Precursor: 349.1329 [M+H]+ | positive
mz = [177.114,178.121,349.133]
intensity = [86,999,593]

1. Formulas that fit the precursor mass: C16H20N4O3S (0.0 ppm), C14H27Cl2FO4 (-4.1 ppm), C18H21ClN2O3 (+4.5 ppm); 44 CHNOPSFCl formulas within 5 ppm
2. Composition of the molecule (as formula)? C16H20N4O3S
3. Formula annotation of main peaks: 178.121 C9H14N4+; 177.114 C9H13N4+
4. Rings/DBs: 9
5. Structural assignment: COc1ccc(S(=O)(=O)NCc2ccnc(N3CCCC3)n2)cc1
6. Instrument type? Orbitrap ID-X
7. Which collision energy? 20% (normalized)
